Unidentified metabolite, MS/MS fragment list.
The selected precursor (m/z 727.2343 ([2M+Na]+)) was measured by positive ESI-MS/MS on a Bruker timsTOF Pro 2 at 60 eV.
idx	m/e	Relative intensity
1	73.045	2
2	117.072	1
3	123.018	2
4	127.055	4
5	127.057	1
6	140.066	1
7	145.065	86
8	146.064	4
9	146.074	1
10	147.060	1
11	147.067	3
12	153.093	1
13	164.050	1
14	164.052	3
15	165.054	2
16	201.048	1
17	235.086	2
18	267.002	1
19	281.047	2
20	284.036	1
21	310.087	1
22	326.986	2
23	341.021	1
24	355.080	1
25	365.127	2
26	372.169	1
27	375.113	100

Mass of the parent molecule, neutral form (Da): 352.1223
Give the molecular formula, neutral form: C20H17FN2O3
Total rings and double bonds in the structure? 13
Please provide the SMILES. O=C(NC(C)c1cc2ccccc2o1)C1CC(=O)Nc2cc(F)ccc21
